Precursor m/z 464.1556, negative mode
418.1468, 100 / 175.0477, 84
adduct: [M+HCOO]-
formula: C20H20F3N5O2
smiles: CN(c1ncccc1C(F)(F)F)C1CCCN(C(=O)c2cc(-c3ccco3)[nH]n2)C1
instrument: Orbitrap ID-X
collision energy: NCE 30%
